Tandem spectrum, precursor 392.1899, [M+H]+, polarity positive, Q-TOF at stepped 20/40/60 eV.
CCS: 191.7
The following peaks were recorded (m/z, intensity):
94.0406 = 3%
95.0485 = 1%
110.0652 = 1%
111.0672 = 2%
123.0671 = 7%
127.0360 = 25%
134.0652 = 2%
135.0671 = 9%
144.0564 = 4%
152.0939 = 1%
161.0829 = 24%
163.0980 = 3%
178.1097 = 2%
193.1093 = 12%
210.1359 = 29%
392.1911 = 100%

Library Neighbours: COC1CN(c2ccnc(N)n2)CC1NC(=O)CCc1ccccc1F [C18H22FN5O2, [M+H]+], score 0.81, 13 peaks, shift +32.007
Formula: C19H23F2N5O2
Precursor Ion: C19H24F2N5O2+
Fragments: 163.0980 C8H11N4+, 127.0360 C7H5F2+
Rdbe: 10
Smiles: COC1CN(c2ccnc(N)n2)CC1NC(=O)CCCc1cc(F)ccc1F
